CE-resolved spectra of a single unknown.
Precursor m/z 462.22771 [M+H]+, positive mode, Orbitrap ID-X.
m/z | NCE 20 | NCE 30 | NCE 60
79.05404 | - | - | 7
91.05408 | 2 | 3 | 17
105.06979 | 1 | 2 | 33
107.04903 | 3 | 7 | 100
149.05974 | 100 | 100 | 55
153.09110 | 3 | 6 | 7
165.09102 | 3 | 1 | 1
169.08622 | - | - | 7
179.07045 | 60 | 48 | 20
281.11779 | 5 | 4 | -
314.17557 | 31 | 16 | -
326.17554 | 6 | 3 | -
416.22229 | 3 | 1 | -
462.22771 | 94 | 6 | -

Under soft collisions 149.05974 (C9H9O2+) leads; under hard collisions 107.04903 (C7H7O+) leads.
1. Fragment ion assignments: 314.17557 C19H24NO3+; 179.07045 C10H11O3+; 149.05974 C9H9O2+; 107.04903 C7H7O+; 105.06979 C8H9+; 91.05408 C7H7+
2. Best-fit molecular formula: C28H31NO5
3. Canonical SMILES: COc1cc(C(=O)N(CCCc2ccccc2)Cc2ccc(CC(=O)O)cc2)cc(OC)c1C
